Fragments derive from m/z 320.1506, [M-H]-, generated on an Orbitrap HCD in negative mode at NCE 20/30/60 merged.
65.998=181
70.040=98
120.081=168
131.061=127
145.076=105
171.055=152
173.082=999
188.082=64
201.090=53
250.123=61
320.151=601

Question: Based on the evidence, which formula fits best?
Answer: C18H19N5O
Question: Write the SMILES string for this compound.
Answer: Cc1ccc(NC(=O)c2nnn(Cc3ccccc3)c2N)cc1C
Question: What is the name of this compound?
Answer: 5-amino-1-benzyl-N-(3,4-dimethylphenyl)-1H-1,2,3-triazole-4-carboxamide
